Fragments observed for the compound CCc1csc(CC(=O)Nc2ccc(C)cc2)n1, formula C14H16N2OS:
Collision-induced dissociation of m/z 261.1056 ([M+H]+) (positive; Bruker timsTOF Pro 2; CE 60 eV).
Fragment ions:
65.0394 7
70.9958 51
77.0394 9
79.0548 6
82.0658 4
85.0113 100
86.0184 56
91.0548 17
93.0579 25
97.0112 6
99.0269 42
106.0658 11
108.0814 4
112.0224 3
113.0302 4
126.0377 37
